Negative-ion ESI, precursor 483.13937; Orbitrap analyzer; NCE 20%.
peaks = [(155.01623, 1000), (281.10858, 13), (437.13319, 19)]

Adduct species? [M+HCOO]-. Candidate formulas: C24H23FN2O3S (-0.4 ppm), C13H25F3N4O7S (+3.6 ppm), C15H31FO9S2 (+4.1 ppm), C18H19N10O2P (-4.2 ppm), C14H24F2N8O2S2 (-4.6 ppm); 124 CHNOPSFCl formulas within 5 ppm. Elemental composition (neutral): C24H23FN2O3S. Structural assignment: Cc1ccc(S(=O)(=O)N2CCCc3cc(NC(=O)Cc4ccc(F)cc4)ccc32)cc1.
